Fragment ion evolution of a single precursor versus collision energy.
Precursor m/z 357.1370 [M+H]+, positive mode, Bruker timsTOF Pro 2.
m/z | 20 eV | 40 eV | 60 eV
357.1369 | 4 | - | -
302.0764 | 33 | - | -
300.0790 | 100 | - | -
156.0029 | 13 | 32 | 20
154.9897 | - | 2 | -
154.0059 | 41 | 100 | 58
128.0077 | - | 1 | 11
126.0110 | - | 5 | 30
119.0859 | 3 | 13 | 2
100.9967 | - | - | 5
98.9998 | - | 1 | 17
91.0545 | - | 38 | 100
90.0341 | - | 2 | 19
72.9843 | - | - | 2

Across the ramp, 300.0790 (C17H15ClNO2+) is the base peak at the low end and 91.0545 (C7H7+) at the high end.
Question: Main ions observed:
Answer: 300.0790 C17H15ClNO2+; 154.0059 C7H5ClNO+; 126.0110 C6H5ClN+; 119.0859 C9H11+; 91.0545 C7H7+; 90.0341 C6H4N+
Question: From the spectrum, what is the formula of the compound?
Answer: C20H21ClN2O2
Question: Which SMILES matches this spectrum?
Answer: N(C(=O)c1ccc(NC(=O)C(CC)c2ccccc2)cc1Cl)C1CC1
